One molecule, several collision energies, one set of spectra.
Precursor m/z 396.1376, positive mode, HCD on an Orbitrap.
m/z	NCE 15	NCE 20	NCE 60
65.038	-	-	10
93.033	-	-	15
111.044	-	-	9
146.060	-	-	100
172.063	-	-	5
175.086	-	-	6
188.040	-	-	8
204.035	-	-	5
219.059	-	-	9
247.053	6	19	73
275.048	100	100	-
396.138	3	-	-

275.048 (C13H11N2O3S+) dominates at low energy and 146.060 (C9H8NO+) at high energy.
Question: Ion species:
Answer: [M+H]+
Question: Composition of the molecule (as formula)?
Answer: C21H21N3O3S
Question: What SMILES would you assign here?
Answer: COc1ccccc1-n1ccnc(SCC(=O)Nc2cc(C)ccc2C)c1=O
